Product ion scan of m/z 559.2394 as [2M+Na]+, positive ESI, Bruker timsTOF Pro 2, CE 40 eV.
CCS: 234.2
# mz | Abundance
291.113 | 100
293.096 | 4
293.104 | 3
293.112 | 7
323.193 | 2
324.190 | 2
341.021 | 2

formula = C13H20N2O2S
